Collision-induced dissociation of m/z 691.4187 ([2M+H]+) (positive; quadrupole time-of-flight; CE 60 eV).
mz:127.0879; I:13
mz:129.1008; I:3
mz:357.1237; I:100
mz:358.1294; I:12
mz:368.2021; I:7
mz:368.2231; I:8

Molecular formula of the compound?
C19H27N3O3
Fragment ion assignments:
127.0879 C6H11N2O+
Translate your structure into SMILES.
COc1ccc2c(c1)CCCC2CNC(=O)N1CCCNC(=O)C1C
State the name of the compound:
N-[(6-methoxy-1,2,3,4-tetrahydronaphthalen-1-yl)methyl]-2-methyl-3-oxo-1,4-diazepane-1-carboxamide
